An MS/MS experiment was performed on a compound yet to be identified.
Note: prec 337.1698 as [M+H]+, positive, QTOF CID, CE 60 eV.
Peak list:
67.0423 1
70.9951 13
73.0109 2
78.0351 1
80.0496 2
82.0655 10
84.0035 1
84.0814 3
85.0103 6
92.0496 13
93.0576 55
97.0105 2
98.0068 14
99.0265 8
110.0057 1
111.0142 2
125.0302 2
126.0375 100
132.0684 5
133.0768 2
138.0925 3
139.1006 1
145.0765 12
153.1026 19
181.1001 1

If [M+H]+ is correct, the neutral compound is 337.1698 - 1.0073 = 336.1625 Da.
Accurate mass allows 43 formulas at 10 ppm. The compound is C16H24N4O2S (+1.6 ppm, 7 rings plus double bonds).
MS2 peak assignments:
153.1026 C8H13N2O+, loss of C8H12N2OS
132.0684 C8H8N2+, loss of C8H17N2O2S
126.0375 C6H8NS+, loss of C10H17N3O2
98.0068 C4H4NS+, loss of C12H21N3O2
93.0576 C6H7N+, loss of C10H18N3O2S
92.0496 C6H6N+, loss of C10H19N3O2S
82.0655 C5H8N+, loss of C11H17N3O2S
Fragment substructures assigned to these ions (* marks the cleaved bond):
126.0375 *Cc1cnc(CC)s1
82.0655 *NC1(*)CCCC1
Verdict: CCc1ncc(CN(C)CCN2C(=O)NC3(CCCC3)C2=O)s1 (formula C16H24N4O2S).
